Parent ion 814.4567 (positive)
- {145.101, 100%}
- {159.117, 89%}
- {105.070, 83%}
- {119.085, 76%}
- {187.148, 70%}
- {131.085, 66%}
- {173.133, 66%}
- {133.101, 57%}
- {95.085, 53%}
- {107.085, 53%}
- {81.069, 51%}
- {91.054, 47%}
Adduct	[M+NH4]+
Formula	C41H64O15
Class	Lipids and lipid-like molecules > Prenol lipids > Terpene glycosides
Smiles	OC1C(O)C(CO)OC(OC(=O)C23CCC(C)(C=O)CC2C2=CCC4C5(C)CC(O)C(OC6OCC(O)C(O)C6O)C(C)(CO)C5CCC4(C)C2(C)CC3)C1O
Instrument	Orbitrap ID-X
Collision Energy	60% (normalized)
